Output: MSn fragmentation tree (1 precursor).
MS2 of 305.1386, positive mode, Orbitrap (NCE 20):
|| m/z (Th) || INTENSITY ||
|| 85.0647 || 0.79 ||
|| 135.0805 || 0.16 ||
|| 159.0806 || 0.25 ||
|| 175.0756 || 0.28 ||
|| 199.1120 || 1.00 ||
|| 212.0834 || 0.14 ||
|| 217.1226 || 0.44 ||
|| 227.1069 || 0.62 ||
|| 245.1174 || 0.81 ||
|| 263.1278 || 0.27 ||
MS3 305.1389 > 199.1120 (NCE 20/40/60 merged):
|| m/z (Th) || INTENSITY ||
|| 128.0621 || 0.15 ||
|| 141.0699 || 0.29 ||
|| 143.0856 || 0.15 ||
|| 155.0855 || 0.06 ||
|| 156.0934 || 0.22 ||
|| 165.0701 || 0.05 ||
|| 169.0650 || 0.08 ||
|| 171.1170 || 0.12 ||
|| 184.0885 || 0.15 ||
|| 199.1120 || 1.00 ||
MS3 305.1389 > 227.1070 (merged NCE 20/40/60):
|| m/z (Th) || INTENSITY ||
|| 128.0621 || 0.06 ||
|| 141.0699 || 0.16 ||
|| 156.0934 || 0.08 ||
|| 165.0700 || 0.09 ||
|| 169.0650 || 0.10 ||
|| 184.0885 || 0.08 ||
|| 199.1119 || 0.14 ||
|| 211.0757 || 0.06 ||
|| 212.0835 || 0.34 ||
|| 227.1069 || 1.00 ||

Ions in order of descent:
C17H21O5+ -(C3H6O4)-> C14H15O+
C17H21O5+ -(C2H6O3)-> C15H15O2+
Question: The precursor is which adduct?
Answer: [M+H]+
Question: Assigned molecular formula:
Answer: C17H20O5
Question: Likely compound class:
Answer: Organoheterocyclic compounds / Naphthofurans
Question: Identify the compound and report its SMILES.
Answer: CC(=O)OC1c2c(C)coc2C(=O)C23OC2CCC(C)C13C
